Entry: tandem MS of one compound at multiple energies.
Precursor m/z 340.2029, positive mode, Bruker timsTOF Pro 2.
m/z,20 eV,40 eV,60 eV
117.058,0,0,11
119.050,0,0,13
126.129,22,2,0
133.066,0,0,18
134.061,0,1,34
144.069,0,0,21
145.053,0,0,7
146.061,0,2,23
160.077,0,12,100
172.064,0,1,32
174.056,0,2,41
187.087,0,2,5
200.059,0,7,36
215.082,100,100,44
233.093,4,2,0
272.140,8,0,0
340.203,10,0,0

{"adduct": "[M+H]+", "formula": "C20H25N3O2", "smiles": "COc1cccc(-c2nc(C(=O)N(C3CCCC3)C3CC3)c(C)[nH]2)c1"}
